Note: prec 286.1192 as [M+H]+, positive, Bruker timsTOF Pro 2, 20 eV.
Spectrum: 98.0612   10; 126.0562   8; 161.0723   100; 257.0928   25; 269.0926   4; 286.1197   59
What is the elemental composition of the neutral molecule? C15H15N3O3. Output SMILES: N(C(=O)C1CCC(=O)NC1)c1cccc(-c2ncco2)c1.
